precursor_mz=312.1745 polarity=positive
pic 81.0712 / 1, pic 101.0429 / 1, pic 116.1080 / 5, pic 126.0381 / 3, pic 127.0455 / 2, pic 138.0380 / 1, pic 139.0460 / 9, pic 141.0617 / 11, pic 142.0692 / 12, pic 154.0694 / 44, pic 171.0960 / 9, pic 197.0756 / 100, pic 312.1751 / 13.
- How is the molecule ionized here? [M+H]+
- Formula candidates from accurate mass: C8H25N9S2 (-0.7 ppm), C15H25N3O2S (+1.5 ppm), C14H30ClNO2S (-4.4 ppm), C12H23F2N3O4 (+5.0 ppm), C11H25N3O7 (-6.5 ppm); 24 CHNOPSFCl formulas within 10 ppm
- What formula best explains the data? C15H25N3O2S
- Which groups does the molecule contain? alcohol, urea, thiazole
- Molecular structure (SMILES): CCc1nc(CCNC(=O)NCC2CCC(O)C2)sc1C
- Which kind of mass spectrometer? Bruker timsTOF Pro 2
- Which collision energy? stepped 20/40/60 eV
- Collision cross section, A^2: 177.6
